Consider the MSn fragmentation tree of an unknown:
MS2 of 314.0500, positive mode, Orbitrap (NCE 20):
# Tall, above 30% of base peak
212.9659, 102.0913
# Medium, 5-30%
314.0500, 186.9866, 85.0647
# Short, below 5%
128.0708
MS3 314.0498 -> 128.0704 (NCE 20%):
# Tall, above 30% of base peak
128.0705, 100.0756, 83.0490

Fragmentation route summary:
C12H17BrN3O2+ -(C6H7BrN2)-> C6H10NO2+
{"adduct": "[M+H]+", "formula": "C12H16BrN3O2", "smiles": "Cc1nc(NC(=O)NCC2CCCO2)ccc1Br"}
